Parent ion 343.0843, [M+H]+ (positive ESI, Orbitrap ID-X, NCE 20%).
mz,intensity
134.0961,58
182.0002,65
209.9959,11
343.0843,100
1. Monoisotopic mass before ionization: 342.0771
2. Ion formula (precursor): C18H16ClN2O3+
3. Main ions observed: 209.9959 C9H5ClNO3+; 182.0002 C8H5ClNO2+; 134.0961 C9H12N+
4. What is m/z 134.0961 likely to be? C9H12N+
5. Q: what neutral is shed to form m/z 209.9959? C9H11N
6. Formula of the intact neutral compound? C18H15ClN2O3
7. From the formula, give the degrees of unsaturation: 12
8. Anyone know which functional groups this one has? amide, benzene ring, aryl chloride
9. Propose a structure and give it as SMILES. O=C(Cn1c(=O)oc2ccc(Cl)cc21)N1CCc2ccccc2C1
